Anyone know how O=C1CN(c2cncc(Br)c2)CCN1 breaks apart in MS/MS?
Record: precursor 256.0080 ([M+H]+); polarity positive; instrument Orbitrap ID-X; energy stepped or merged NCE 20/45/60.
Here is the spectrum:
strong (>30%): 256.008 [C9H11BrN3O+]
medium (5-30%): 106.052 [C6H6N2+] 107.060 [C6H7N2+] 119.060 [C7H7N2+] 132.068 [C8H8N2+] 184.971 [C6H6BrN2+] 198.986 [C7H8BrN2+]
weak (<5%): 157.959 [C5H5BrN+]
